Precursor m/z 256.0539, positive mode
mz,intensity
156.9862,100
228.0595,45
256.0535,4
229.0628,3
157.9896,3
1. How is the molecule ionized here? [M+H-CH3OH]+
2. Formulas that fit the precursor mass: C12H7F2N7 (-0.9 ppm), C13H15ClFNO3 (+1.4 ppm), C14H10F5N (-1.7 ppm), C11H11F2N3O4 (+3.7 ppm); 40 CHNOPSFCl formulas within 10 ppm
3. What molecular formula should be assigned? C13H15ClFNO3
4. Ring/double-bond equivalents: 6
5. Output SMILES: c1(Cl)c(F)cccc1C(=O)NCC(C)(C)C(=O)OC
6. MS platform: Bruker timsTOF Pro 2
7. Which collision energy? 20 eV
8. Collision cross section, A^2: 160.0
